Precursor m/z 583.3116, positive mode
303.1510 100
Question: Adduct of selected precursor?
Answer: [2M+Na]+
Question: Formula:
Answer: C15H24N2OS
Question: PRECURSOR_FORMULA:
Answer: C30H48N4NaO2S2+
Question: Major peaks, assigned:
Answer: 303.1510 C15H24N2NaOS+
Question: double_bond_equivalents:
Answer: 5
Question: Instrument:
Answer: Bruker timsTOF Pro 2
Question: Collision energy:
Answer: 40 eV
Question: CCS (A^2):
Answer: 238.4
